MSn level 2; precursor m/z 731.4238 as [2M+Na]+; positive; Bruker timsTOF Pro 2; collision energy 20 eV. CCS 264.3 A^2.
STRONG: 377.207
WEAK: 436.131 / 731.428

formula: C19H26N6O
